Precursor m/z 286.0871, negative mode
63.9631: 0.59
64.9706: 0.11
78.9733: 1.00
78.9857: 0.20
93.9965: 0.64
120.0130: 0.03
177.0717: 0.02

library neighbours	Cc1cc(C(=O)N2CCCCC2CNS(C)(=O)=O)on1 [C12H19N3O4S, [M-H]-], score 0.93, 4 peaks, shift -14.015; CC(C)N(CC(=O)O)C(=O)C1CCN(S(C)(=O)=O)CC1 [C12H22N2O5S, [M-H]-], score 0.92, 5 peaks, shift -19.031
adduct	[M-H]-
formula	C11H17N3O4S
rdbe	5
smiles	Cc1cc(C(=O)N2CCCC(NS(C)(=O)=O)C2)on1
name	N-[1-(3-methyl-1,2-oxazole-5-carbonyl)piperidin-3-yl]methanesulfonamide
instrument	Bruker timsTOF Pro 2
collision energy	60 eV
ccs	162.2
